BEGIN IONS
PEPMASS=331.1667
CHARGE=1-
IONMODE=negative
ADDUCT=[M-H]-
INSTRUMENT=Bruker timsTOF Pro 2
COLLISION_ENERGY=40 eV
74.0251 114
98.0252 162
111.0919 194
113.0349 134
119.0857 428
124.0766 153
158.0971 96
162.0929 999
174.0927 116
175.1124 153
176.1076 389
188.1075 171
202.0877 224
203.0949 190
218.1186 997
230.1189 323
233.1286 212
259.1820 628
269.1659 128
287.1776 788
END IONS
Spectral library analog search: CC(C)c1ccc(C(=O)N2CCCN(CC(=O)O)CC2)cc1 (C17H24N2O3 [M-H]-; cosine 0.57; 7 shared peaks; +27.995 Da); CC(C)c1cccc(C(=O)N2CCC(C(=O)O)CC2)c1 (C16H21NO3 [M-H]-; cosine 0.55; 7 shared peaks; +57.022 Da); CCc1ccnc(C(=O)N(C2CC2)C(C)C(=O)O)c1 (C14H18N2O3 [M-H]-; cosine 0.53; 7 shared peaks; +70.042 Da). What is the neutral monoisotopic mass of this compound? 332.1736. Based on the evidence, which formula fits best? C18H24N2O4. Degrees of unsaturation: 8. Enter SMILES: CCCc1ccc(C(=O)NC2CCCCN(CC(=O)O)C2=O)cc1.
